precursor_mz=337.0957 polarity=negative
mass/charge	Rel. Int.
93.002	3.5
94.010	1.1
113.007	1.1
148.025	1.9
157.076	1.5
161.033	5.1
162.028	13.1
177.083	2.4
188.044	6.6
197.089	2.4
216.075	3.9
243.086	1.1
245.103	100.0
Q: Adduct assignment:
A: [M-H]-
Q: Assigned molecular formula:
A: C12H17F3N4O2S
Q: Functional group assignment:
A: sulfonamide; piperidine; trifluoromethyl
Q: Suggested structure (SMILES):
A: CCS(=O)(=O)N1CCC(Nc2ccc(C(F)(F)F)nn2)CC1
Q: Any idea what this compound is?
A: N-[1-(ethanesulfonyl)piperidin-4-yl]-6-(trifluoromethyl)pyridazin-3-amine
Q: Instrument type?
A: Bruker timsTOF Pro 2
Q: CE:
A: 40 eV
Q: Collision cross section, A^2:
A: 174.6
